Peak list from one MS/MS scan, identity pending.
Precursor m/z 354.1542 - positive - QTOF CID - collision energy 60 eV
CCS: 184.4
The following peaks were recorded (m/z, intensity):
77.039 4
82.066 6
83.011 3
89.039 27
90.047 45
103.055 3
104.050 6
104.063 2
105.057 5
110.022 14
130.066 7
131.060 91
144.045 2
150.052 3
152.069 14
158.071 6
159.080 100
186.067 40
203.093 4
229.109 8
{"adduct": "[M+H]+", "formula": "C16H18F3N5O", "smiles": "O=C(Cc1ccc(-n2cnnc2)cc1)NC1CCN(CC(F)(F)F)C1"}
